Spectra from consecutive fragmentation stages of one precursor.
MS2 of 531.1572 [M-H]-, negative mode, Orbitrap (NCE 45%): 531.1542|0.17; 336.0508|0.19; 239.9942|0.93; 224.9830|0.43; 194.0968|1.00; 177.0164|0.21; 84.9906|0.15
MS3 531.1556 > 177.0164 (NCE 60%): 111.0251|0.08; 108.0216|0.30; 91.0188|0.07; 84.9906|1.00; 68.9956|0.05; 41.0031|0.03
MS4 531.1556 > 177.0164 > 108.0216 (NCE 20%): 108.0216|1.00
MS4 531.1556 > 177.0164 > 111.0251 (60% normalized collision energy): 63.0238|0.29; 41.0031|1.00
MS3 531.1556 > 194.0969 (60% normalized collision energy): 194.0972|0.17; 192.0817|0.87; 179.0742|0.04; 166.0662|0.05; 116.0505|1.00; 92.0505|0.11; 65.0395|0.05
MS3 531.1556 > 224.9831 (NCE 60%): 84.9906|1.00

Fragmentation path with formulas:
C27H26F3N2O4S- -(C13H14F3NO4S)-> C14H12N-
Question: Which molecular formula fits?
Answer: C27H27F3N2O4S
Question: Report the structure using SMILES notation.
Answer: O=S(=O)(NC1CCCC(N2c3ccccc3CCc3ccccc32)C1O)c1ccc(OC(F)(F)F)cc1
Question: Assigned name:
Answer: SMAP-2
